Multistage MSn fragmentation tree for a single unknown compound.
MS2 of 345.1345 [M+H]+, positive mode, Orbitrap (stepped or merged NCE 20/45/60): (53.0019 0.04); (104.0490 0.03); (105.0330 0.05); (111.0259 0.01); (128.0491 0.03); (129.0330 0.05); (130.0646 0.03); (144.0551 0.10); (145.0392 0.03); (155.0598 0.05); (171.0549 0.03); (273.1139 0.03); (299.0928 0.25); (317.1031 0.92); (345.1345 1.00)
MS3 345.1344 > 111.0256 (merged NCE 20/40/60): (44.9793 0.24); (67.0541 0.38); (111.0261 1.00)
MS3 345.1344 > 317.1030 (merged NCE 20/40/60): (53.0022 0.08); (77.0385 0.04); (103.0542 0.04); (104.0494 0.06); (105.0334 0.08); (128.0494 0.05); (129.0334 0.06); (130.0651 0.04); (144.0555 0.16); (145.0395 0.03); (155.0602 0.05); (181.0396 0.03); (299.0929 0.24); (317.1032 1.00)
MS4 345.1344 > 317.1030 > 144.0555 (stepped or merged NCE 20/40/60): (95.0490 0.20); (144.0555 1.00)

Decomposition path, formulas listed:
C20H17N4O2+ -(C2H4)-> C18H13N4O2+
{"formula": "C20H16N4O2", "smiles": "CCOC(=O)c1cnc2nc(-c3ccccc3)nn2c1-c1ccccc1"}
